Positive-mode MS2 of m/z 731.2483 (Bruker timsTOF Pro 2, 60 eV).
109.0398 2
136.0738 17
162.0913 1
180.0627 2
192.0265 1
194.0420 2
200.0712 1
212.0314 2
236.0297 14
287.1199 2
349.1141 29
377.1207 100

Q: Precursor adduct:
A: [2M+Na]+
Q: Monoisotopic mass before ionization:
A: 354.1304
Q: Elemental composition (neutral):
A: C16H17F3N4O2
Q: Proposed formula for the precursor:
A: C32H34F6N8NaO4+
Q: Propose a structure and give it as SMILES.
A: CN(CC1CC(O)C1)C(=O)c1cn(-c2ccccc2C(F)(F)F)nn1
